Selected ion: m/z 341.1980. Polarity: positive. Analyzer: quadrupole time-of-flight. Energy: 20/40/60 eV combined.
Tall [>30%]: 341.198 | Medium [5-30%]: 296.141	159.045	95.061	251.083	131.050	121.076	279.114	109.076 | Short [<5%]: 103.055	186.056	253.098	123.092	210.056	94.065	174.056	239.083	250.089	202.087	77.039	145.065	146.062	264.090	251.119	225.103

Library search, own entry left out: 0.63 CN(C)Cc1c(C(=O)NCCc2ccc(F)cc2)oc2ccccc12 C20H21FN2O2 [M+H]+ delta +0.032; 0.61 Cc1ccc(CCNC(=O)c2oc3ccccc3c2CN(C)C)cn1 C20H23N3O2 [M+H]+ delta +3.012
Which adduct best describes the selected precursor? [M+H]+
Which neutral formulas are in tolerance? C10H26FN8O2P (+2.0 ppm), C19H24N4O2 (+2.3 ppm), C9H25FN10OS (-3.0 ppm); 37 CHNOPSFCl formulas within 10 ppm
What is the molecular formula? C19H24N4O2
Inferred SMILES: C(=O)(NCCCc1cn[nH]c1C)c1oc2ccccc2c1CN(C)C
